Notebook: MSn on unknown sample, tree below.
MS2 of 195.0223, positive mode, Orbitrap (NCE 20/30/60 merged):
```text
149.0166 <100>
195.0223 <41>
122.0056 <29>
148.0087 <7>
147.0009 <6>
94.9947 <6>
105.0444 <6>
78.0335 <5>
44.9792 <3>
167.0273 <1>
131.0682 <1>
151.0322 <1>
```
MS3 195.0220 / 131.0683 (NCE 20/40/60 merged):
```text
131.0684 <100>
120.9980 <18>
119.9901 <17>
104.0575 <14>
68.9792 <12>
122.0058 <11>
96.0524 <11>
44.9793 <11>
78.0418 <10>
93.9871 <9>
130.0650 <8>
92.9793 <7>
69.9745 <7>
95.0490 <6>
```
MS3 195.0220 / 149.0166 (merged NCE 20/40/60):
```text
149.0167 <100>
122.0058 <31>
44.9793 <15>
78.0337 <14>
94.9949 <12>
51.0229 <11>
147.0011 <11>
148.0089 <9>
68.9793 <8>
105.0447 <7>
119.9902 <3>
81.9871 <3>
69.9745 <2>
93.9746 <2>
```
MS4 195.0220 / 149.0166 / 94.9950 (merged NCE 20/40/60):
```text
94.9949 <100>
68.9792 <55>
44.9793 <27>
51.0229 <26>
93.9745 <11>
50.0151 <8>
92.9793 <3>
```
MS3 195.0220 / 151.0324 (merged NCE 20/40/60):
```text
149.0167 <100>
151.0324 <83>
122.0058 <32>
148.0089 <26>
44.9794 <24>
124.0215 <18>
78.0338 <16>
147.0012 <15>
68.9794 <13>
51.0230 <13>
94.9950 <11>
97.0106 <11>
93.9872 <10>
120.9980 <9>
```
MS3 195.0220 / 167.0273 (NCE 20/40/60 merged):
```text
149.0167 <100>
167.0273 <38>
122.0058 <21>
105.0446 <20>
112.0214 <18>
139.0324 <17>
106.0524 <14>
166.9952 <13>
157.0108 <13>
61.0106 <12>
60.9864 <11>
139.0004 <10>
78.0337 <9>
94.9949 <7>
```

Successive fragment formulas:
C8H7N2O2S+, minus CH2O2 gives C7H5N2S+, minus C2H2N2 gives C5H3S+
C8H7N2O2S+, minus CO2 gives C7H7N2S+
C8H7N2O2S+, minus CO gives C7H7N2OS+
1. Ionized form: [M+H]+
2. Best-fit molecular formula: C8H6N2O2S
3. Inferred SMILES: Cc1csc2c(C(=O)O)ncnc12
